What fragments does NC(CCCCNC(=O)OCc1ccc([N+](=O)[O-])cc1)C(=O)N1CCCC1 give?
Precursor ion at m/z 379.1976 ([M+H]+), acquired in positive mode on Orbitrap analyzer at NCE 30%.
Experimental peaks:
STRONG | 72.081 [C4H10N+]; 219.113 [C12H15N2O2+]
MEDIUM | 84.081 [C5H10N+]; 127.087 [C6H11N2O+]; 136.039 [C7H6NO2+]; 209.129 [C11H17N2O2+]; 226.156 [C11H20N3O2+]; 263.103 [C13H15N2O4+]
WEAK | 173.120; 280.130 [C13H18N3O4+]
